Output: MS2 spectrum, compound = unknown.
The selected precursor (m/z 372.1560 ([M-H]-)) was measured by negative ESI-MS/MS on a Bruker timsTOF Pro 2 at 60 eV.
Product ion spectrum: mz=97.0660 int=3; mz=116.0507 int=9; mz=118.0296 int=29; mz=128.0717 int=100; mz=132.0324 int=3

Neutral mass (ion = [M-H]-): 372.1560 + 1.0073 = 373.1633 Da.
Accurate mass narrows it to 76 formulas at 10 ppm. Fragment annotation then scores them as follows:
C14H24ClN7O3 +1.0 ppm, 100%
C19H23N3O5 -1.3 ppm, 100%
C20H19N7O -4.9 ppm, 100%
Candidates C19H23N3O5 and C20H19N7O share identical fragment coverage; final call C19H23N3O5 (-1.3 ppm, RDBE 10).
Taking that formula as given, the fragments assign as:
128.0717 C6H10NO2-, loss of C13H12N2O3
118.0296 C7H4NO-, loss of C12H18N2O4
Structure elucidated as COc1ccc(-c2noc(CCCC(=O)N3CCCC(C(=O)O)C3)n2)cc1; its formula is C19H23N3O5.
